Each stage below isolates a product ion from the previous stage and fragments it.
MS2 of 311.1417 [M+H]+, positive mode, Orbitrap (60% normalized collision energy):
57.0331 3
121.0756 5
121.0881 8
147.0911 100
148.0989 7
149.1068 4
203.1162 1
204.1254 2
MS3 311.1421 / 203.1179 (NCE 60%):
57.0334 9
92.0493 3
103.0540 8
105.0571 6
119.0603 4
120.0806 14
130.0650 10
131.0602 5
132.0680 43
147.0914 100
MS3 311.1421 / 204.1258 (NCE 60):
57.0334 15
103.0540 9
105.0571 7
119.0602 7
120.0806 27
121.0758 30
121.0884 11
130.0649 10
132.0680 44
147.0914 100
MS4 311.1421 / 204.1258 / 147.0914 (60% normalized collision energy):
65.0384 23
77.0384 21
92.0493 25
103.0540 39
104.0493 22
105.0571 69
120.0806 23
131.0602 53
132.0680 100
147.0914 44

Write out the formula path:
C15H23N2O3S+, minus C3H8O2S gives C12H15N2O+
C15H23N2O3S+, minus C3H7O2S gives C12H16N2O+, minus C3H5O gives C9H11N2+
Q: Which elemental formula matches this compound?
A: C15H22N2O3S
Q: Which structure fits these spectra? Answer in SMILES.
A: CCC(=O)N1CCCc2cc(NS(=O)(=O)C(C)C)ccc21
